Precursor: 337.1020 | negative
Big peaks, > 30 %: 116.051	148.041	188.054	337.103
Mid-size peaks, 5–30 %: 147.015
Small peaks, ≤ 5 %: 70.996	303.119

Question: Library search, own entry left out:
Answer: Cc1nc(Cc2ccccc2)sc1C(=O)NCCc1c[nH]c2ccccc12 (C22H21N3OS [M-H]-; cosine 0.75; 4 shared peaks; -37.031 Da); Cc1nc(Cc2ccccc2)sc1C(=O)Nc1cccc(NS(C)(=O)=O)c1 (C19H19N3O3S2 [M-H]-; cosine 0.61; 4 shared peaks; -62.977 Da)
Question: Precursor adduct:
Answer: [M-H]-
Question: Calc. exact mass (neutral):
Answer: 338.1089
Question: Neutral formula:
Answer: C19H18N2O2S
Question: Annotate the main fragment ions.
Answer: 188.054 C11H10NS-; 148.041 C8H6NO2-; 116.051 C8H6N-
Question: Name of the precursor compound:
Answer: 2-(2-benzyl-1,3-thiazol-4-yl)-N-[(3-hydroxyphenyl)methyl]acetamide
Question: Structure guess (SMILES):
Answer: N(Cc1cccc(O)c1)C(=O)Cc1csc(Cc2ccccc2)n1
Question: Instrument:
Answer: Bruker timsTOF Pro 2
Question: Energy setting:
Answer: stepped 20/40/60 eV
Question: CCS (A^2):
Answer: 179.1
